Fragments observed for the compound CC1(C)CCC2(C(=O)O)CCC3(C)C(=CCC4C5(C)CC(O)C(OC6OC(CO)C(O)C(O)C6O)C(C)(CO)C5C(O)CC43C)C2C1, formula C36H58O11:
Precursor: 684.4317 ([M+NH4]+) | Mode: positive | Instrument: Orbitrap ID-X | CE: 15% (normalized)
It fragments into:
```
487.342 (I=100);
469.331 (I=98);
451.321 (I=76);
439.321 (I=33);
235.169 (I=30);
405.316 (I=26);
425.341 (I=26);
423.326 (I=21);
443.353 (I=21);
261.184 (I=18);
421.311 (I=16);
433.310 (I=15);
247.169 (I=13);
173.132 (I=12);
407.332 (I=12);
217.159 (I=11);
191.179 (I=9);
441.335 (I=8);
203.179 (I=7);
177.164 (I=7)
```
